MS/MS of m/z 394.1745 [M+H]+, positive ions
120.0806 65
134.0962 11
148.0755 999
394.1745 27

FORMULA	C20H22F3N3O2
FRAGMENTS	148.0755 C9H10NO+, 120.0806 C8H10N+
SMILES	CN(C)c1cccc(C(=O)N2CCC(COc3cccc(C(F)(F)F)n3)C2)c1
INSTRUMENT	Orbitrap ID-X
COLLISION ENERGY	NCE 30%
